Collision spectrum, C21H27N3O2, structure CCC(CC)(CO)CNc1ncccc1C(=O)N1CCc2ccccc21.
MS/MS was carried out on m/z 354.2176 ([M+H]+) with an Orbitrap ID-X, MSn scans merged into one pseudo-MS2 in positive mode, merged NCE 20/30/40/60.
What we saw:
Masse 123.0552 Int. 1000 C6H7N2O+;
Masse 205.1336 Int. 780 C12H17N2O+;
Masse 235.1443 Int. 433 C13H19N2O2+;
Masse 135.0552 Int. 388 C7H7N2O+;
Masse 78.0338 Int. 321 C5H4N+;
Masse 55.0542 Int. 279 C4H7+;
Masse 108.0443 Int. 258 C6H6NO+;
Masse 96.0443 Int. 220
